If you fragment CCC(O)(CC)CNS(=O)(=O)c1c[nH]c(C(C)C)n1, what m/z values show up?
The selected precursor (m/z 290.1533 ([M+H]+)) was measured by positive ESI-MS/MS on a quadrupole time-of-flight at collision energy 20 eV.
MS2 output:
[98.097, 2] <C6H12N+>;[99.105, 3] <C6H13N+>;[116.108, 2] <C6H14NO+>;[173.039, 15] <C6H9N2O2S+>;[190.065, 100] <C6H12N3O2S+>;[272.143, 27] <C12H22N3O2S+>
